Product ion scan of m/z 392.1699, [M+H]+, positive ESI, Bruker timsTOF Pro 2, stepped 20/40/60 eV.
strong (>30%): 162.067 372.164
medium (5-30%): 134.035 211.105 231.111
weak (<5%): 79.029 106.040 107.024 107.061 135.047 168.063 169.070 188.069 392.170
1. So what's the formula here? C19H20F3N5O
2. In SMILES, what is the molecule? O=C(Nc1cnc(C2CC2)nc1)N1CCN(c2ccc(C(F)(F)F)cc2)CC1
